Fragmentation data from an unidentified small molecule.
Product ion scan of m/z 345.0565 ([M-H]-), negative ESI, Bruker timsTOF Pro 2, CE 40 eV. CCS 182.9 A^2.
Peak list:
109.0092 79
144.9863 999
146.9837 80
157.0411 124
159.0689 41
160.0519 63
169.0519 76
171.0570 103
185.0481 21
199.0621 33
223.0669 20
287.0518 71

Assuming [M-H]-, subtracting the adduct gives 345.0565 + 1.0073 = 346.0638 Da for the neutral.
Elemental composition C16H12ClFN4O2 (+1.4 ppm, RDBE 12), picked from 119 formulas within 10 ppm.
Going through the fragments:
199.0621 C10H7N4O-, loss of C6H4ClFO
169.0519 C9H5N4-, loss of C7H6ClFO2
144.9863 C6H3ClFO-, loss of C10H8N4O
109.0092 C6H2FO-, loss of C10H9ClN4O
Substructures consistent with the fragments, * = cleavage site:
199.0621 *CC(=O)Nc1ccc(-c2nnc[nH]2)cc1
144.9863 *Oc1ccc(F)cc1Cl
109.0092 *Oc1ccc(F)cc1*
This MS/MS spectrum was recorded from O=C(COc1ccc(F)cc1Cl)Nc1ccc(-c2nnc[nH]2)cc1, which has the formula C16H12ClFN4O2.
